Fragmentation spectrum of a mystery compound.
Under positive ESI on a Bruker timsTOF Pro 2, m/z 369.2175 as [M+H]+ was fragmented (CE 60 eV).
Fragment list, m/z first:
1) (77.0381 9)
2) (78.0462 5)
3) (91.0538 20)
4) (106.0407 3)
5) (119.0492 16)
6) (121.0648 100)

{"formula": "C22H28N2O3", "smiles": "COc1ccc(CN(C)C(=O)C(NC(=O)c2cccc(C)c2)C(C)C)cc1"}
